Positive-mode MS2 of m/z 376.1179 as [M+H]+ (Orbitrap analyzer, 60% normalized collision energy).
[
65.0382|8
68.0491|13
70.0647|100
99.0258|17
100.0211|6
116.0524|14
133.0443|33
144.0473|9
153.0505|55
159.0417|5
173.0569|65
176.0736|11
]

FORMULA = C17H20F3NO3S
PRECURSOR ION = C17H21F3NO3S+
SMILES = COC(=O)CSC1CCN(C(=O)CCc2ccc(C(F)(F)F)cc2)C1
